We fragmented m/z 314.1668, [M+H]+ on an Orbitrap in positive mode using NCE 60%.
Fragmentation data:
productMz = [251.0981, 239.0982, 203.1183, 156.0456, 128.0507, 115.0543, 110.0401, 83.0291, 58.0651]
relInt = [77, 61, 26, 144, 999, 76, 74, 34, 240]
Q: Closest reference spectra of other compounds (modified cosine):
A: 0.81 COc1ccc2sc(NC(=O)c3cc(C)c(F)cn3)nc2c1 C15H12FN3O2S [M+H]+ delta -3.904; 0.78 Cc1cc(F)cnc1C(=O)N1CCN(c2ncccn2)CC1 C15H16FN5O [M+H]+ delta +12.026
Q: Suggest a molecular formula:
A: C18H20FN3O
Q: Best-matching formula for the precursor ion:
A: C18H21FN3O+
Q: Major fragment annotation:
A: 251.0981 C16H12FN2+, 239.0982 C15H12FN2+, 115.0543 C9H7+, 110.0401 C6H5FN+, 58.0651 C3H8N+
Q: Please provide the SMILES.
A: CCN1CCc2c(cccc2NC(=O)c2ccc(F)c(C)n2)C1
